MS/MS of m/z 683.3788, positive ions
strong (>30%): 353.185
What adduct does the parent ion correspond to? [2M+Na]+
Predicted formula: C19H26N2O3
Instrument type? Bruker timsTOF Pro 2
Collision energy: 20/40/60 eV combined
CCS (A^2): 251.7
